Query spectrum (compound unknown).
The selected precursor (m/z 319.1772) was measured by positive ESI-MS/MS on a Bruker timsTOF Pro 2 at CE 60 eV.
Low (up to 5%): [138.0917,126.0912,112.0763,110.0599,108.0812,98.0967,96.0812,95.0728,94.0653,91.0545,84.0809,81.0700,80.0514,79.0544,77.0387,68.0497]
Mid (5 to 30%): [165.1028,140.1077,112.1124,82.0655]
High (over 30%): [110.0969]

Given [M+H]+, one obtains M = 319.1772 - 1.0073 = 318.1699 Da.
10 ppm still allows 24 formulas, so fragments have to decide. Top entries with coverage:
C13H23FN4O4 -1.3 ppm, 98%
C16H22N4O3 +2.3 ppm, 97%
C9H19FN10O2 +7.2 ppm, 98%
Tie-break: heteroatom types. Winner C16H22N4O3 (+2.3 ppm, RDBE 8); runner-up C13H23FN4O4 needs more element kinds.
Identify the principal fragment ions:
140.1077 C8H14NO+, loss of C8H9N3O2
112.1124 C7H14N+, loss of C9H9N3O3
110.0969 C7H12N+, loss of C9H11N3O3
82.0655 C5H8N+, loss of C11H15N3O3
81.0700 C6H9+, loss of C10H14N4O3
Parts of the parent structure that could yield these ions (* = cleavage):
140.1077 *C1CN2CCCCC2CO1
112.1124 *CC1CCCCN1C*
110.0969 *CC1CCCCN1C*
82.0655 *C1CCCCN1*
Name: 5-[(3,5-dimethyl-1,2-oxazol-4-yl)methyl]-3-[(3R)-octahydropyrido[2,1-c][1,4]oxazin-3-yl]-1,2,4-oxadiazole; Formula: C16H22N4O3; SMILES: C1CCCN2CC(c3noc(Cc4c(C)noc4C)n3)OCC12
